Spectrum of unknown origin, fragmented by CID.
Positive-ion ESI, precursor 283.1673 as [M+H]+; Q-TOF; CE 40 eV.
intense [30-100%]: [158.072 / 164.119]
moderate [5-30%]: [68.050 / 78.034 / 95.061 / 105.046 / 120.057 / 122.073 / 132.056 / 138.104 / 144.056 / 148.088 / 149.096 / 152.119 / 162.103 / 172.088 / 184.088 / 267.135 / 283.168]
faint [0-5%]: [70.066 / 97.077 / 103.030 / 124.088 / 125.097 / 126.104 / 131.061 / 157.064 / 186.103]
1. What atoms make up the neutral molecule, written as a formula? C15H18N6
2. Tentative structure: CC(C)c1nnc2n1CC(Nc1ncccc1C#N)CC2
